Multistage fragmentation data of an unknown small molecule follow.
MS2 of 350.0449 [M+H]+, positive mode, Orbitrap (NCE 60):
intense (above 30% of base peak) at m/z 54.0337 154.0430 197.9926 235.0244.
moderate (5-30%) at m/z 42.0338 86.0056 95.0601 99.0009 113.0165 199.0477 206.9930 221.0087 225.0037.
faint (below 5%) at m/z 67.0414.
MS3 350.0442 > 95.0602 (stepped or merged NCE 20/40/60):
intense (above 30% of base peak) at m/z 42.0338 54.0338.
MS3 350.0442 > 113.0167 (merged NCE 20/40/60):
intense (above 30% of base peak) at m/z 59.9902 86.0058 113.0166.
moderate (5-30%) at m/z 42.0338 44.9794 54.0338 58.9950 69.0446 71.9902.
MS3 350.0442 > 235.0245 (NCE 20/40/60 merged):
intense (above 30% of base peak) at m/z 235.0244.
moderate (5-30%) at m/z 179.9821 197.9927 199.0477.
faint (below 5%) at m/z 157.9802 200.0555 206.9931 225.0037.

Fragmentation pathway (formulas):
C12H12ClF3N5S+ -(C8H7ClF3N3)-> C4H5N2S+
C12H12ClF3N5S+ -(C3H5N3S)-> C9H7ClF3N2+
{"formula": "C12H11ClF3N5S", "smiles": "Cc1nnc(N2CC(Nc3ncc(C(F)(F)F)cc3Cl)C2)s1"}
